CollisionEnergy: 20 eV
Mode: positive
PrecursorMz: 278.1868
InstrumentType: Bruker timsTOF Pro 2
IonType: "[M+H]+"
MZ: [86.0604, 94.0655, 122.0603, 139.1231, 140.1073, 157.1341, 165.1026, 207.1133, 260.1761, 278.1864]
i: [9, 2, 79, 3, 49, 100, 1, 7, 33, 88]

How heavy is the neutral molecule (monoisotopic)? 277.1790
Ion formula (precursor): C15H24N3O2+
Assign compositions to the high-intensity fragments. 157.1341 C8H17N2O+; 140.1073 C8H14NO+; 122.0603 C7H8NO+
Propose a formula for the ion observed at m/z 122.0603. C7H8NO+
How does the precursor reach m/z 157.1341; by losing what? C7H7NO
Empirical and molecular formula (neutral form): C15H23N3O2
Q: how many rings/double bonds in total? 6
Notes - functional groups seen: amide, phenol, tertiary amine, pyridine, piperazine
Canonical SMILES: CC(=O)N1CCN(Cc2nc(C)ccc2O)C(C)(C)C1
